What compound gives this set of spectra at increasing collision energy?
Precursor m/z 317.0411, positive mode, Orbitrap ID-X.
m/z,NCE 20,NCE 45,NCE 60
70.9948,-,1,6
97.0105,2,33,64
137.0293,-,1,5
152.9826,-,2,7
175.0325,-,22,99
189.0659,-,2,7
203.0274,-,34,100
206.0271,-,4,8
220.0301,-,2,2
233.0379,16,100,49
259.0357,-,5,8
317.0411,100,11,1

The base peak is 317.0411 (C15H13N2O2S2+) when the collision energy is low and 203.0274 (C10H7N2OS+) when it is high.
1. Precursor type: [M+H]+
2. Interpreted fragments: 233.0379 C11H9N2O2S+; 203.0274 C10H7N2OS+; 175.0325 C9H7N2S+; 97.0105 C5H5S+
3. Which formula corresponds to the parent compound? C15H12N2O2S2
4. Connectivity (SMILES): c1cc(Cc2csc(Nc3ccc4c(c3)OCO4)n2)cs1
